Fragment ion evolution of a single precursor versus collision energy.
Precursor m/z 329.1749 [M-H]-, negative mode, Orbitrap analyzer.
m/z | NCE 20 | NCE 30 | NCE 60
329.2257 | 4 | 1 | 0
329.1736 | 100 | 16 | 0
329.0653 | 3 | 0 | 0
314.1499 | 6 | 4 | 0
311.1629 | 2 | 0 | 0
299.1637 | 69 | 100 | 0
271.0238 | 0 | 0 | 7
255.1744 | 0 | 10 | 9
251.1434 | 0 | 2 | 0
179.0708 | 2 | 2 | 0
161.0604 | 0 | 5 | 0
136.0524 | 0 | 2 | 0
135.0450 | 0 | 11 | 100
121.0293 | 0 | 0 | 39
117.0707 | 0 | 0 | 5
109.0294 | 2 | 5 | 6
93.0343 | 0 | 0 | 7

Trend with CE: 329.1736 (C20H25O4-) dominant early, 135.0450 (C8H7O2-) dominant late.
1. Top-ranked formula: C20H26O4
2. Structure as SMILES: Oc1ccc(CCC(O)CC(O)CCc2ccccc2)cc1OC
3. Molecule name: 1-(4-hydroxy-3-methoxyphenyl)-7-phenylheptane-3,5-diol
4. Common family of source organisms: Zingiberaceae
